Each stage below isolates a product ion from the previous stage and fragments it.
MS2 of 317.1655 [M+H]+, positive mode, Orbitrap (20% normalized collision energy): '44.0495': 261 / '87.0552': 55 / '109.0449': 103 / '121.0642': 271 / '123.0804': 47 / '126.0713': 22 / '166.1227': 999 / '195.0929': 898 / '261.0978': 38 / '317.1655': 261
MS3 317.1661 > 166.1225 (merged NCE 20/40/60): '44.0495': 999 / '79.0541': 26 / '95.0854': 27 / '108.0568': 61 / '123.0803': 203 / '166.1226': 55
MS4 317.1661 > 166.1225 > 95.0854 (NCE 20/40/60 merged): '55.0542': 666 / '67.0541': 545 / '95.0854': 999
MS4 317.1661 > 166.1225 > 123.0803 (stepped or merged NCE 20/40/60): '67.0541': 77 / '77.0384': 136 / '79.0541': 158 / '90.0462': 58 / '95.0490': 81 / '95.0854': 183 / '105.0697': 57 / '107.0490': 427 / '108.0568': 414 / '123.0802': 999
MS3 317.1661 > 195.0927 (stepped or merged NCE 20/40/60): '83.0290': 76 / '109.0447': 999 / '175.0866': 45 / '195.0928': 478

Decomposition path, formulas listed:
C18H22FN2O2+ -(C8H6FNO)-> C10H16NO+ -(C3H5NO)-> C7H11+
C18H22FN2O2+ -(C8H6FNO)-> C10H16NO+ -(C2H5N)-> C8H11O+
C18H22FN2O2+ -(C8H10O)-> C10H12FN2O+
1. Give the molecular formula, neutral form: C18H21FN2O2
2. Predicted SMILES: Cc1cc(C)cc(OCCNC(=O)NCc2ccc(F)cc2)c1
